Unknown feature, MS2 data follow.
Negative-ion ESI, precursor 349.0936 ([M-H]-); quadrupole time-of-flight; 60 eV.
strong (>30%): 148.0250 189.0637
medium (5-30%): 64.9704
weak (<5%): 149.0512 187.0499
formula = C13H17F3N4O2S
groups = nitrile; sulfonamide; imidazole; trifluoromethyl
smiles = N#CCCCS(=O)(=O)NCC1CCc2nc(C(F)(F)F)cn2C1
